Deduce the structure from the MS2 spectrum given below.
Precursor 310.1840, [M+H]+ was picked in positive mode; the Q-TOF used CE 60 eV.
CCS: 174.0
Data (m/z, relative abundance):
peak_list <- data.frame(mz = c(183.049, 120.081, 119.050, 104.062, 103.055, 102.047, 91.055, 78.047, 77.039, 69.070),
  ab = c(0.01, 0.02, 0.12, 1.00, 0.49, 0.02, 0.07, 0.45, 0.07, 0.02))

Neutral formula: C17H27NO2S
Annotation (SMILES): CCCC(NCc1cccc(CS(C)(=O)=O)c1)C1CCC1
Best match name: (1-cyclobutylbutyl)({[3-(methanesulfonylmethyl)phenyl]methyl})amine
